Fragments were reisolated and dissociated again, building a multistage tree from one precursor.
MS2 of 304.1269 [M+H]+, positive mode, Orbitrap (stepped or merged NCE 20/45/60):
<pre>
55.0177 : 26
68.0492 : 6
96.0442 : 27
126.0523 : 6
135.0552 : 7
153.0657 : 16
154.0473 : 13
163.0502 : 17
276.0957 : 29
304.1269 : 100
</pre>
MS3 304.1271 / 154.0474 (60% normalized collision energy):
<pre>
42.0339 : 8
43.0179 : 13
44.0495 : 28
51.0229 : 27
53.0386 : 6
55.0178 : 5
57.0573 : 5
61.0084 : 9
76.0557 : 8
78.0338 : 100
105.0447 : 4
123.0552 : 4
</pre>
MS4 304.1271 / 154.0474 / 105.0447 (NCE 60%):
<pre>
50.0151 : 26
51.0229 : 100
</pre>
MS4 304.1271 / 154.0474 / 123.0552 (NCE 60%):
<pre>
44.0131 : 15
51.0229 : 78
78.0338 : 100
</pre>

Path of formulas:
C13H17F3N3O2+, minus C8H10N2O gives C5H7F3NO+
1. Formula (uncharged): C13H16F3N3O2
2. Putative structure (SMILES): CN(CC(F)(F)F)C(=O)Cn1cnc(C2CCC2)cc1=O
